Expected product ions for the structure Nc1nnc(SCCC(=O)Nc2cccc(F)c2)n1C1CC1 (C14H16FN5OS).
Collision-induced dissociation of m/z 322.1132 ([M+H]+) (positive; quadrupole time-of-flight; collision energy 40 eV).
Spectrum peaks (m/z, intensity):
mz <- c(157.055, 112.056, 166.066, 116.016, 169.055, 159.050, 124.057, 211.064)
intensity <- c(100, 9, 9, 8, 5, 4, 3, 3)
CCS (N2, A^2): 174.5
